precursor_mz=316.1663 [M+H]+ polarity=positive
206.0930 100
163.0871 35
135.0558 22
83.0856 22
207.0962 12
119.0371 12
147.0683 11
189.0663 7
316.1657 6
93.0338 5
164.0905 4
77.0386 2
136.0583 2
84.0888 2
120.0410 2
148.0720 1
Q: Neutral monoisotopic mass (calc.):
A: 315.1583
Q: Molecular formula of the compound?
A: C17H21N3O3
Q: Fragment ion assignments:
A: 206.0930 C10H12N3O2+, 189.0663 C10H9N2O2+, 163.0871 C9H11N2O+, 135.0558 C7H7N2O+, 83.0856 C6H11+
Q: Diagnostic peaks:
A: 77.0386 = phenyl
Q: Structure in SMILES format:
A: c1(OCC)ccc(-c2nnc(NC(=O)C3CCCCC3)o2)cc1
Q: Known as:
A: N-[5-(4-ethoxyphenyl)-1,3,4-oxadiazol-2-yl]cyclohexanecarboxamide
Q: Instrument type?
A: Bruker timsTOF Pro 2
Q: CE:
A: stepped 20/40/60 eV
Q: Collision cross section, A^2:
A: 184.3
